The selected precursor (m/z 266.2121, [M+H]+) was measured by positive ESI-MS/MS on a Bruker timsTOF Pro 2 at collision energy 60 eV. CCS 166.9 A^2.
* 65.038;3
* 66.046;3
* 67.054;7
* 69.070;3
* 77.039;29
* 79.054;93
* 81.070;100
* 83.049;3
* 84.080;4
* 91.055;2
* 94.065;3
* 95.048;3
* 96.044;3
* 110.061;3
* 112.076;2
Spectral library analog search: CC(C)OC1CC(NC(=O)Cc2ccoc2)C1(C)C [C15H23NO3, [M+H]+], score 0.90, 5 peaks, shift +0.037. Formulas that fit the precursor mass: C9H27N7S (-0.2 ppm), C13H28FNO3 (-1.9 ppm), C16H27NO2 (+2.4 ppm), C11H28ClN5 (+5.7 ppm), C9H24FN7O (+8.2 ppm). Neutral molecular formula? C16H27NO2. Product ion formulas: 84.080 C5H10N+; 81.070 C6H9+; 79.054 C6H7+; 77.039 C6H5+; 67.054 C5H7+. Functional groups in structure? amide; alcohol. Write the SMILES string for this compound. C1CC(O)CCC1NC(=O)C1C(C=C(C)C)C1(C)C.
